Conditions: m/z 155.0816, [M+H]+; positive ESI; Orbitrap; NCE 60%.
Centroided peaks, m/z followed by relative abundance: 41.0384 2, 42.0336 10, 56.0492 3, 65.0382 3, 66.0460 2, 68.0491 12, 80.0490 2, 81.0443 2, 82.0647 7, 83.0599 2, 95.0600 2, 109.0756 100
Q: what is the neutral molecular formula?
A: C7H10N2O2
Q: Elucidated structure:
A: Cn1nc(C)cc1CC(=O)O
